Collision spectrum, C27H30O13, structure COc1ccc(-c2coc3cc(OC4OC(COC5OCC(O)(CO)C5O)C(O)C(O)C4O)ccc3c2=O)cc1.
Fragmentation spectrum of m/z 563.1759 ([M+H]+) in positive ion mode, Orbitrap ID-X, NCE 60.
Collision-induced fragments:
<pre>
107.049(2) [C7H7O+]
118.041(4) [C8H6O+]
213.091(10)
226.063(4) [C14H10O3+]
237.055(8) [C15H9O3+]
253.050(5) [C15H9O4+]
254.057(14) [C15H10O4+]
269.081(100) [C16H13O4+]
</pre>
